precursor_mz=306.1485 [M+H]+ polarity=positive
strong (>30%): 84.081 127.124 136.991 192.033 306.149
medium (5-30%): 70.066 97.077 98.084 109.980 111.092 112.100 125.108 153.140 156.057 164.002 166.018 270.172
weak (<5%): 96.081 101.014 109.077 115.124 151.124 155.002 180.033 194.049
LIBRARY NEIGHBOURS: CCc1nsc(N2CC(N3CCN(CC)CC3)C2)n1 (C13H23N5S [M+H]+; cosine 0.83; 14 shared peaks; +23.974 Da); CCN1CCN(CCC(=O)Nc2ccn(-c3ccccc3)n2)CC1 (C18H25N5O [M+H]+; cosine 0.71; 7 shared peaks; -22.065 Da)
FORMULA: C15H20ClN5
FRAGMENTS: 192.033 C9H7ClN3+; 153.140 C9H17N2+; 136.991 C6H2ClN2+; 127.124 C7H15N2+; 84.081 C5H10N+
RDBE: 8
SMILES: CCN1CCN(C2CN(c3ncc(C#N)cc3Cl)C2)CC1
INSTRUMENT: Bruker timsTOF Pro 2
COLLISION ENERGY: 20/40/60 eV combined
CCS: 182.3
